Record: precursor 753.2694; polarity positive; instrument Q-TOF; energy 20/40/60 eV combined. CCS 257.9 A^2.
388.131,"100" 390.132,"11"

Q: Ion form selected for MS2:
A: [2M+Na]+
Q: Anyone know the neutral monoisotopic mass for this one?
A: 365.1409
Q: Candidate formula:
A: C17H23N3O4S
